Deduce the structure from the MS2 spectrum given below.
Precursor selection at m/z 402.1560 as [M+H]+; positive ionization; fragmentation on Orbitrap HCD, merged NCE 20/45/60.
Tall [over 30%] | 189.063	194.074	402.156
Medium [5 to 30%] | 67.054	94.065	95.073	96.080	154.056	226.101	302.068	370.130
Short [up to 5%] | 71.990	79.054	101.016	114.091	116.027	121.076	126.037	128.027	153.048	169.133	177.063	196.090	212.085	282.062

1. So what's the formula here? C17H22F3N5OS
2. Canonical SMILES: c1(C(F)(F)F)ccnc(N(C)CC2CCN(c3nc(COC)ns3)CC2)c1
